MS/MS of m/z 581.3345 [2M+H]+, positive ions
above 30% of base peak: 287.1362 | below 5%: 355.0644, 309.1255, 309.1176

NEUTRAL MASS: 290.1630
FORMULA: C16H22N2O3
INSTRUMENT: Bruker timsTOF Pro 2
COLLISION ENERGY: 20 eV
CCS: 224.4
